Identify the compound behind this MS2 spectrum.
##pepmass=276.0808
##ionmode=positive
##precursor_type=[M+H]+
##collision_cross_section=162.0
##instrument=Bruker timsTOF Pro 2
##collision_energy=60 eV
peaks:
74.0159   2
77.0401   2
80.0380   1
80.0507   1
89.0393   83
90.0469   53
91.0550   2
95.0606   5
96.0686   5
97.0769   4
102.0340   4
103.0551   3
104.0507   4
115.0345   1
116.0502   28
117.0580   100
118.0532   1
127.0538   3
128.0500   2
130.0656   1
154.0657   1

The [M+H]+ assignment implies a neutral mass of 276.0808 - 1.0073 = 275.0735 Da.
formula_candidates=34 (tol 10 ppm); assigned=C13H13N3O2S; error=+2.5 ppm; rdbe=9
Here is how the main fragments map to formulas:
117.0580 C8H7N+, loss of C5H7N2O2S
116.0502 C8H6N+, loss of C5H8N2O2S
103.0551 C8H7+, loss of C5H7N3O2S
97.0769 C5H9N2+, loss of C8H5NO2S
96.0686 C5H8N2+, loss of C8H6NO2S
95.0606 C5H7N2+, loss of C8H7NO2S
Fragmentation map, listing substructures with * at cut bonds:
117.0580 *Nc1cccc(C#C)c1
116.0502 *Nc1cccc(C#C)c1
103.0551 *c1cccc(C#C)c1
97.0769 *c1cn(C)c(C)n1
Output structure n1(C)cc(S(=O)(=O)Nc2cccc(C#C)c2)nc1C, formula C13H13N3O2S.
